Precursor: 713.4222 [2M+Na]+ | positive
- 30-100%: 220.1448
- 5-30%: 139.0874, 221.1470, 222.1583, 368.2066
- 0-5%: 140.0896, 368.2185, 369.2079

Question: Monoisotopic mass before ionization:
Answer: 345.2165
Question: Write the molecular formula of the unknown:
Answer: C18H27N5O2
Question: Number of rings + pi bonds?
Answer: 8
Question: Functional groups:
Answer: tertiary amine; piperidine
Question: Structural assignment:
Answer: CC(C)(C)c1nc(CN2CCCCC2c2nnc(C3CCC3)o2)no1
Question: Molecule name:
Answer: 1-[(5-tert-butyl-1,2,4-oxadiazol-3-yl)methyl]-2-(5-cyclobutyl-1,3,4-oxadiazol-2-yl)piperidine
Question: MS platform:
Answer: Bruker timsTOF Pro 2
Question: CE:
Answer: 60 eV
Question: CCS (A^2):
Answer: 265.3
